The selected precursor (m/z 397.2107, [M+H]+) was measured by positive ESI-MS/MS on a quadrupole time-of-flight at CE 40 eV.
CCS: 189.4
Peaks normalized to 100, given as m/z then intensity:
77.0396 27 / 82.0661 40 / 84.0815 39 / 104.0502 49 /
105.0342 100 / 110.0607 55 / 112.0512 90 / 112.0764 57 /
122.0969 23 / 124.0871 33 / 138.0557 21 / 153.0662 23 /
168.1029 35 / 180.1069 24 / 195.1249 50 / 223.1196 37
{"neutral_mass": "396.2022", "formula": "C19H24N8O2", "smiles": "C1(c2nc(N(C)C)no2)CCN(C(=O)C(C)n2nnc(-c3ccccc3)n2)CC1"}
